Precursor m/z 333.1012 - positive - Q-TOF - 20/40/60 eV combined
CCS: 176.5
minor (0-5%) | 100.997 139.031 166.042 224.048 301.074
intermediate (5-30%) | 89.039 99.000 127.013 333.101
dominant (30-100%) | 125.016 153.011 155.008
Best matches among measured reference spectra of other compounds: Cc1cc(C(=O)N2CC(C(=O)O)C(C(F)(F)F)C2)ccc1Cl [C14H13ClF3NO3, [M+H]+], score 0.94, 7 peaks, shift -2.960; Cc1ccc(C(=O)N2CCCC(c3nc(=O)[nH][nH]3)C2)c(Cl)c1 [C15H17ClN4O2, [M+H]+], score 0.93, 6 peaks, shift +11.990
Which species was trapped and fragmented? [M+H]+
What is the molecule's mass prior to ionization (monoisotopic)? 332.0928
Candidate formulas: C14H24Cl2F2S (-1.4 ppm), C17H17ClN2O3 (+3.5 ppm), C11H24O7S2 (-7.3 ppm), C10H13F5N4O3 (+9.5 ppm); 79 CHNOPSFCl formulas within 10 ppm
What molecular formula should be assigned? C17H17ClN2O3
What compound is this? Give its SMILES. COC(=O)CN(C(=O)c1cc(C)cc(Cl)c1)c1cccc(C)n1
